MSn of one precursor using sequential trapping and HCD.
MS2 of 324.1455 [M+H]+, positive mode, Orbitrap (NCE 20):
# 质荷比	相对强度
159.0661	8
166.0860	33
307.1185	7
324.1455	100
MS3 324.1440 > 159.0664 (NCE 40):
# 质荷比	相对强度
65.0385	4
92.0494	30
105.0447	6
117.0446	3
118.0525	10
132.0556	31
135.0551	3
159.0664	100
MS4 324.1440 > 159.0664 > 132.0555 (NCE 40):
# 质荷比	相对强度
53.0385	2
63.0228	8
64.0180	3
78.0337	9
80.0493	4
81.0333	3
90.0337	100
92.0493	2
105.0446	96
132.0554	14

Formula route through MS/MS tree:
C17H18N5O2+ -(C9H11NO2)-> C8H7N4+ -(CHN)-> C7H6N3+
Neutral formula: C17H17N5O2
Known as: 4-(2-amino-1,4-dihydro[1,3,5]triazino[1,2-a]benzimidazol-4-yl)-2-ethoxyphenol
Any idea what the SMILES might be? c1cc(C2N=C(N)Nc3nc4ccccc4n32)cc(OCC)c1O
